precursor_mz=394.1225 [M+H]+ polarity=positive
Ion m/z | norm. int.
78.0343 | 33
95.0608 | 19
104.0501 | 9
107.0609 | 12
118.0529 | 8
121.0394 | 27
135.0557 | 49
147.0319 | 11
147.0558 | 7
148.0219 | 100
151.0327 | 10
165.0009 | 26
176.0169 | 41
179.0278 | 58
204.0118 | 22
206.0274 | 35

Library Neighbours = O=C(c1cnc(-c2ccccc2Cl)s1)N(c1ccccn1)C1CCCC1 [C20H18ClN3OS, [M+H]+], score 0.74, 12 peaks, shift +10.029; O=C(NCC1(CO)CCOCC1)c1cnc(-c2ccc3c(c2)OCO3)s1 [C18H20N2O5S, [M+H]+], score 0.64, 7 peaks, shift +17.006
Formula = C21H19N3O3S
Precursor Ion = C21H20N3O3S+
Smiles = C1CCC(N(C(=O)c2cnc(-c3ccc4c(c3)OCO4)s2)c2ccccn2)C1
Instrument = Bruker timsTOF Pro 2
Collision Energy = 60 eV
Ccs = 197.1
